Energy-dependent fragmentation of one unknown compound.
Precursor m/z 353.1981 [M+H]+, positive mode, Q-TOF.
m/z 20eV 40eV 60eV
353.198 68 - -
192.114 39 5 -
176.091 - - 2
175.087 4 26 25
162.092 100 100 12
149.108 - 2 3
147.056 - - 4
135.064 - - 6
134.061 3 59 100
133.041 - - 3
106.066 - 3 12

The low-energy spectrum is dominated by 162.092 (C10H12NO+), the high-energy spectrum by 134.061 (C8H8NO+).
fragments	192.114 C10H14N3O+, 175.087 C10H11N2O+, 162.092 C10H12NO+, 134.061 C8H8NO+, 106.066 C7H8N+
formula	C20H24N4O2
smiles	O=C(Nc1cnc2c(c1)CCCC2)NC1CCCOC1c1ccncc1
